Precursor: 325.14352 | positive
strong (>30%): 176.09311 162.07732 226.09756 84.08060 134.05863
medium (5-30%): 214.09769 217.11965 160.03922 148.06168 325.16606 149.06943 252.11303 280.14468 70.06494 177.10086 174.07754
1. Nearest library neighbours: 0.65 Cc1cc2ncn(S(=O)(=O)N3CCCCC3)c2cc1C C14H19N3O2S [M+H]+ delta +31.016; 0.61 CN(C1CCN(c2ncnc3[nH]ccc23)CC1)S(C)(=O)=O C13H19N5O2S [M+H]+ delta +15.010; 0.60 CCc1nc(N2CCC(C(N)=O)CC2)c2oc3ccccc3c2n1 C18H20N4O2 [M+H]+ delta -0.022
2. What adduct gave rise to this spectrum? [M+H]+
3. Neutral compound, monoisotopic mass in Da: 324.1368
4. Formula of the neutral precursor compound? C13H20N6O2S
5. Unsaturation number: 7
6. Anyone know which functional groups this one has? sulfonamide; piperidine; imidazole; pyrimidine
7. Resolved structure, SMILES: CN(C1CCN(c2ncnc3ncn(C)c23)CC1)S(C)(=O)=O
8. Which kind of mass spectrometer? Orbitrap ID-X
9. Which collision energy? 60% (normalized)
